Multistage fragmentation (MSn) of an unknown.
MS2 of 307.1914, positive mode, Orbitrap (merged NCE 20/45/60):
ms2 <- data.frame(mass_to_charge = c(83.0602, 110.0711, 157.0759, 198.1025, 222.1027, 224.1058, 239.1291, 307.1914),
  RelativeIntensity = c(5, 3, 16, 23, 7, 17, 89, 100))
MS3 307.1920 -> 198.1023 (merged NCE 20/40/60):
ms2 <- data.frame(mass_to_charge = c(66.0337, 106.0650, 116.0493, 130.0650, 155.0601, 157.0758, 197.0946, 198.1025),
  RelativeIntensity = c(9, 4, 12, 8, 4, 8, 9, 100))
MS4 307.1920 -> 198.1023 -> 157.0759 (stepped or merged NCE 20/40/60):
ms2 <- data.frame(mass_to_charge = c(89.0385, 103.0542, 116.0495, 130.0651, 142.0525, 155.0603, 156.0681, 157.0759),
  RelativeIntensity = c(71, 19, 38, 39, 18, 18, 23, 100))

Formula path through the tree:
C19H23N4+ -(C7H11N)-> C12H12N3+ -(C2H3N)-> C10H9N2+
{"adduct": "[M+H]+", "formula": "C19H22N4", "smiles": "Cc1cc(NC2CCCC2)n2nc(C)c(-c3ccccc3)c2n1"}
